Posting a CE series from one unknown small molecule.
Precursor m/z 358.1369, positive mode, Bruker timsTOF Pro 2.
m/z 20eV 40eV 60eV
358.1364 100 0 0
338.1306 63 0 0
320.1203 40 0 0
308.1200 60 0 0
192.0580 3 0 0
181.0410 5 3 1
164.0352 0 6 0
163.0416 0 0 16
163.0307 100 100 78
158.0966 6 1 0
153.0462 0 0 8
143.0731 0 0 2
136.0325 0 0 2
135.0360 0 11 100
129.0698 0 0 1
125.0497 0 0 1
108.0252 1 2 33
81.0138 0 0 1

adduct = [M+H]+
formula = C19H17F2N3O2
smiles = O=C(c1cc(F)cc2[nH]cnc12)N1CC(c2ccccc2)C(F)(CO)C1
